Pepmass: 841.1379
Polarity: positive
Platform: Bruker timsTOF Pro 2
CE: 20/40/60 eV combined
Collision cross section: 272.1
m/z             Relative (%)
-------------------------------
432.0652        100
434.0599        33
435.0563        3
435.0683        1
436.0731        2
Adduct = [2M+Na]+
Formula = C19H20ClNO5S
